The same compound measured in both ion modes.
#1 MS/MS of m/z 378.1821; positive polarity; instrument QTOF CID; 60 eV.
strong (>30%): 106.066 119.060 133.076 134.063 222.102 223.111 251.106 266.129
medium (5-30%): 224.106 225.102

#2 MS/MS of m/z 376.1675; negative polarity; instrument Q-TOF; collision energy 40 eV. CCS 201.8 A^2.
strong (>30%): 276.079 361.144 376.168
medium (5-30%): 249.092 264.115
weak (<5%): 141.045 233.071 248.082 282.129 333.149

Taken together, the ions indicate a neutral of 377.1748 from 378.1821 as [M+H]+; 377.1748 from 376.1675 as [M-H]-.
FORMULA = C22H23N3O3
FRAGMENTS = from the [M+H]+ precursor, 266.129 C16H16N3O+; 225.102 C14H13N2O+; 222.102 C14H12N3+
SMILES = COc1cccc(-c2cc(NC(=O)C3CCOCC3)n(-c3ccccc3)n2)c1
NAME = N-[3-(3-methoxyphenyl)-1-phenyl-1H-pyrazol-5-yl]oxane-4-carboxamide
